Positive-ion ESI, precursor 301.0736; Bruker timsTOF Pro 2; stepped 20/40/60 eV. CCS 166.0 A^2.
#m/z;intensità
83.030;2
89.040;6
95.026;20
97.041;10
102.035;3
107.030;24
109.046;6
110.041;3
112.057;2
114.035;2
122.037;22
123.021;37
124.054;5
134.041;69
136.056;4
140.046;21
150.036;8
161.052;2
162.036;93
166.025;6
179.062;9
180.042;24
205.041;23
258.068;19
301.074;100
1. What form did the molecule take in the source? [M+H]+
2. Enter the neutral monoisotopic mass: 300.0659
3. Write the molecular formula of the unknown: C14H9FN4O3
4. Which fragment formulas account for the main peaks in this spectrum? 205.041 C10H6FN2O2+, 162.036 C9H5FNO+, 134.041 C8H5FN+
5. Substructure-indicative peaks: 109.046 = fluorobenzyl
6. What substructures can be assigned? amide; benzene ring; aryl fluoride
7. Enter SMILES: O=C(Nc1cc(-c2ccccc2F)no1)c1ccc(=O)[nH]n1
